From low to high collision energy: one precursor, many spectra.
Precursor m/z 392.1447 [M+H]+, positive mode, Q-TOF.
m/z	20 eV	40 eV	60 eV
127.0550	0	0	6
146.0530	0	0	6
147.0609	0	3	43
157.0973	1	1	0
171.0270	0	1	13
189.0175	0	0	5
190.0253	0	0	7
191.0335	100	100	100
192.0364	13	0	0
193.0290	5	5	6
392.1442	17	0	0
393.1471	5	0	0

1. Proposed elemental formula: C19H22FN3O3S
2. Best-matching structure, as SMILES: NC(=O)COC1CCN(CC(=O)NC(c2ccc(F)cc2)c2cccs2)C1
